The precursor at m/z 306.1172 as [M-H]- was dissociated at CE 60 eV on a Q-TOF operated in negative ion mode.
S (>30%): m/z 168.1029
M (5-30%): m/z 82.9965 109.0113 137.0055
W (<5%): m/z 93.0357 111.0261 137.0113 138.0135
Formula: C16H21NO3S
Smiles: O=C(O)C1CC2CCCCC2N1C(=O)CCc1ccsc1
